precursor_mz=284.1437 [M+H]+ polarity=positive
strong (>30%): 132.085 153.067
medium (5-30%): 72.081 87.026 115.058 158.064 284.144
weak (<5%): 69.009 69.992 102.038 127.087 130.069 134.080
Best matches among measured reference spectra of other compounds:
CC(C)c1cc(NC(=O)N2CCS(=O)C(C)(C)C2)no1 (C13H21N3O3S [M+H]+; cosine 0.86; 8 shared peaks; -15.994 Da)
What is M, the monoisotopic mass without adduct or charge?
283.1354
Q: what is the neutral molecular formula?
C13H21N3O2S
Label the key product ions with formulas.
153.067 C7H9N2O2+; 132.085 C6H14NS+; 115.058 C6H11S+; 87.026 C4H7S+; 72.081 C4H10N+
Molecular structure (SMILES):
CC(C)c1cc(NC(=O)N2CCSC(C)(C)C2)no1
Instrument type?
Bruker timsTOF Pro 2
Collision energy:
20/40/60 eV combined
CCS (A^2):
169.7
